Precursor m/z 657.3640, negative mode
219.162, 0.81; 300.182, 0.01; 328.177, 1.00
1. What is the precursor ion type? [2M-H]-
2. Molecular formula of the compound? C17H23N5O2
3. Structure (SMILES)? CC(C)c1n[nH]c(C2CN(C(=O)Cc3ccon3)CC2C2CC2)n1
4. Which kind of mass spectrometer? Bruker timsTOF Pro 2
5. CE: stepped 20/40/60 eV
6. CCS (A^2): 257.4
